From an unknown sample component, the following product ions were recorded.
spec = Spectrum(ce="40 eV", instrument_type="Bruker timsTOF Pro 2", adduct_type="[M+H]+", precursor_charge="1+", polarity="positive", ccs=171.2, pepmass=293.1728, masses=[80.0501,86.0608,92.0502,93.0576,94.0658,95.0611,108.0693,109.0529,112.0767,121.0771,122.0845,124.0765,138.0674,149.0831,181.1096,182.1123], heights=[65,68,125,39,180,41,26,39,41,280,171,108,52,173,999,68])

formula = C13H20N6O2
name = 5-{[(3S,4S)-3-methoxy-4-(1H-1,2,3-triazol-4-yl)pyrrolidin-1-yl]methyl}-3-(propan-2-yl)-1,2,4-oxadiazole
smiles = C1(OC)CN(Cc2nc(C(C)C)no2)CC1c1c[nH]nn1
